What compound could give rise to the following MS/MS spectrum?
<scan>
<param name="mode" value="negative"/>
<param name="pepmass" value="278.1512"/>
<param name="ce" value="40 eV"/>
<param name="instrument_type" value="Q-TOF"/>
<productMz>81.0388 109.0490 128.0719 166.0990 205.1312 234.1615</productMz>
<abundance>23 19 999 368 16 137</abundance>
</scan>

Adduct [M-H]- -> M = 278.1512 + 1.0073 = 279.1585 Da
Entry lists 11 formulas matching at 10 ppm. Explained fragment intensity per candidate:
C14H21N3O3 +0.7 ppm, 98%
C11H22FN3O4 -3.4 ppm, 75%
C8H22N7O2P +4.4 ppm, 97%
C12H26NO4P -5.3 ppm, 99%
C13H26ClNO3 -5.9 ppm, 96%
Tie-break: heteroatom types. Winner C14H21N3O3 (+0.7 ppm, RDBE 6); runner-up C12H26NO4P needs more element kinds.
Interpreting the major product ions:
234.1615 C13H20N3O-, loss of carbon dioxide (CO2)
166.0990 C8H12N3O-, loss of C6H8O2
128.0719 C6H10NO2-, loss of C8H10N2O
Substructures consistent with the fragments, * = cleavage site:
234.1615 *C1CCCN(C(=O)CCc2cn(C)nc2C)C1
166.0990 *N(*)C(=O)CCc1cn(C)nc1C
128.0719 *N1CCCC(C(=O)O)C1
Structure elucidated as Cc1nn(C)cc1CCC(=O)N1CCCC(C(=O)O)C1; its formula is C14H21N3O3.
